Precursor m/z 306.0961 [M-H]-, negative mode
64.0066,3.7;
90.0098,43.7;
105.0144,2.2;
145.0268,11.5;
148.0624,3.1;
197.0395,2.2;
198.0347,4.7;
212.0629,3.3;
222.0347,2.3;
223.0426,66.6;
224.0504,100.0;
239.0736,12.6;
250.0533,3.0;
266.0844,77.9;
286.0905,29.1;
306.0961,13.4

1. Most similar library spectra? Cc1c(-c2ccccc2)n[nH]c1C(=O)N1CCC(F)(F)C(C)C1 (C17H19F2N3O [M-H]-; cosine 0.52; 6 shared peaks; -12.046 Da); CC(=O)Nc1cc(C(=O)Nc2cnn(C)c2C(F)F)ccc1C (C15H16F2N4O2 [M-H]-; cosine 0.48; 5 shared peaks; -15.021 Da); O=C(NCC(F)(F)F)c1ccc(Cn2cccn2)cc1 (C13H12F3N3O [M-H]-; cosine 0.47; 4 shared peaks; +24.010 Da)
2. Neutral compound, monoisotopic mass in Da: 307.1045
3. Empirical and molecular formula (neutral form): C14H12F3N5
4. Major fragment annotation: 286.0905 C14H10F2N5-, 266.0844 C14H9FN5-, 250.0533 C13H5FN5-, 148.0624 C6H6N5-, 145.0268 C7H4F3-
5. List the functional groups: benzene ring; pyrazole; pyrimidine; aryl fluoride
6. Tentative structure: Cn1ncc2c(NCCc3ccc(F)c(F)c3F)ncnc21
7. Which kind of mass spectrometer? Orbitrap ID-X, MSn scans merged into one pseudo-MS2
8. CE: merged NCE 15/20/40/60
